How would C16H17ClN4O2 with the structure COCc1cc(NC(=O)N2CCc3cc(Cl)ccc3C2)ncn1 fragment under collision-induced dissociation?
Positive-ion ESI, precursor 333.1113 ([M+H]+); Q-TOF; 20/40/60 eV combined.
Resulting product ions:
(166.062,100) (C7H8N3O2+)
(107.024,29) (C5H3N2O+)
(333.112,28) (C16H18ClN4O2+)
(176.026,17) (C10H7ClN+)
(116.062,10) (C9H8+)
(159.068,10)
(115.055,10) (C9H7+)
(134.035,9) (C6H4N3O+)
(194.037,9) (C10H9ClNO+)
CCS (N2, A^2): 184.0
